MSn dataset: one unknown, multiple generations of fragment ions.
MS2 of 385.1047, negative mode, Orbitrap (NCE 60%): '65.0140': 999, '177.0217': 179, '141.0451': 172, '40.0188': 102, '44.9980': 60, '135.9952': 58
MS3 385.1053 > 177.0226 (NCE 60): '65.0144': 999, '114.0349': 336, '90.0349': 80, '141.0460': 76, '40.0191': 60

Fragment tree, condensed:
C17H17ClF3N4O- -(C8H11F3N2O)-> C9H6ClN2-
Adduct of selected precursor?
[M-H]-
Formula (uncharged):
C17H18ClF3N4O
Output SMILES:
O=C(NCC1CCN(CC(F)(F)F)C1)c1cc(-c2ccccc2Cl)n[nH]1
